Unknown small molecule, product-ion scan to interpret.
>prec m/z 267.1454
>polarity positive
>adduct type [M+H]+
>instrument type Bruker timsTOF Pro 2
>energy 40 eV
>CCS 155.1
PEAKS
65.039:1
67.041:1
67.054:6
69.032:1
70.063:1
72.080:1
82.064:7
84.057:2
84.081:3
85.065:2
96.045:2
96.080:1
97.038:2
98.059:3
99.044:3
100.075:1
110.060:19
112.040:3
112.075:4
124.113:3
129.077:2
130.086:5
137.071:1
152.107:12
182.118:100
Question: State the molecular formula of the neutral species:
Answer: C12H18N4O3
Question: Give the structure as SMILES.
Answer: CC1(C(=O)N2CCC(O)(Cn3ccnn3)C2)COC1
Question: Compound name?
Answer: 1-(3-methyloxetane-3-carbonyl)-3-[(1H-1,2,3-triazol-1-yl)methyl]pyrrolidin-3-ol
